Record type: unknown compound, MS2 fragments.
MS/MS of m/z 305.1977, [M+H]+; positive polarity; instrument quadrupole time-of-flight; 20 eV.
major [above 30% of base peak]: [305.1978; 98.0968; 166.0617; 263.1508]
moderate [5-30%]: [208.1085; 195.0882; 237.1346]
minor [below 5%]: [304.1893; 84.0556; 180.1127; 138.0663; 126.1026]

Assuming [M+H]+, subtracting the adduct gives 305.1977 - 1.0073 = 304.1904 Da for the neutral.
Mass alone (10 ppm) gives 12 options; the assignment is C16H24N4O2, error +1.6 ppm, RDBE 7.
Main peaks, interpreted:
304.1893 C16H24N4O2+, loss of H
263.1508 C13H19N4O2+, loss of propene (C3H6)
237.1346 C11H17N4O2+, loss of C5H8
208.1085 C10H14N3O2+, loss of C6H11N
195.0882 C8H11N4O2+, loss of C8H14
166.0617 C7H8N3O2+, loss of C9H17N
98.0968 C6H12N+, loss of C10H13N3O2
In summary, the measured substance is CC(C)n1nccc1NC(=O)C1CC(=O)N(C2CCCC2)C1, of composition C16H24N4O2.
